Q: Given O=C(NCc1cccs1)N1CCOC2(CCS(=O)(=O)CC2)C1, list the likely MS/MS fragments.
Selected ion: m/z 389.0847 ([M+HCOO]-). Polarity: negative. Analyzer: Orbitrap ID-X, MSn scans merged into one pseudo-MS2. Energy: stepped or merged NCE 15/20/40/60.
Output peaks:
mz[343.079]=100 = C14H19N2O4S2-; mz[204.070]=70 = C8H14NO3S-; mz[63.962]=53 = O2S-; mz[44.998]=49; mz[147.012]=38 = C5H7O3S-; mz[83.050]=10 = C5H7O-; mz[64.970]=6 = HO2S-; mz[199.055]=5 = C8H11N2O2S-; mz[82.996]=3 = C4H3S-; mz[138.093]=2 = C8H12NO-; mz[389.084]=2
